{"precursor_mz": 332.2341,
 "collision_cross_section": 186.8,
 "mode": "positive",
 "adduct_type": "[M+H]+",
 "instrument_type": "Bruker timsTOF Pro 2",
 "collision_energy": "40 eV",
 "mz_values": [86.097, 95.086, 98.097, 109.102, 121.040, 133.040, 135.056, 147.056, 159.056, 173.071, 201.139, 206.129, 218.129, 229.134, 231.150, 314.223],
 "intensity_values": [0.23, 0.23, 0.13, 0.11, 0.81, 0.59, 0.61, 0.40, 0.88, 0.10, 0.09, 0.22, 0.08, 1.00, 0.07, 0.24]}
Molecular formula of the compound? C19H29N3O2. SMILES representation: O=C(c1cccnc1NCC1(O)CCCCCC1)N1CCCCC1. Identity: 1-({[3-(piperidine-1-carbonyl)pyridin-2-yl]amino}methyl)cycloheptan-1-ol.
